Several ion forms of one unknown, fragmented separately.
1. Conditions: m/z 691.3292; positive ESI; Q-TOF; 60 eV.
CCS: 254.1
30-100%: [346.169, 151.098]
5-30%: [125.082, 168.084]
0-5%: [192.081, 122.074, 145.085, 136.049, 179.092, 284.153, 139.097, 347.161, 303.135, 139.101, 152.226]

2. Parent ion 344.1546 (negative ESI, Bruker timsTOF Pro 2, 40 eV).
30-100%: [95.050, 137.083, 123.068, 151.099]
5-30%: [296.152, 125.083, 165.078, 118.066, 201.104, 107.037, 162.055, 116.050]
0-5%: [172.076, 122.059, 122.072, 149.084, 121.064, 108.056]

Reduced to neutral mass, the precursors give 345.1610 from 691.3292 as [2M+H]+; 345.1619 from 344.1546 as [M-H]-.
FORMULA: C17H23N5OS
FRAGMENTS: from the [M-H]- precursor, 296.152 C16H18N5O-, 151.099 C7H11N4-, 137.083 C6H9N4-, 125.083 C5H9N4-, 123.068 C5H7N4-
SMILES: CSCCc1ccccc1NC(=O)C1Cn2c(C)nnc2CN1C
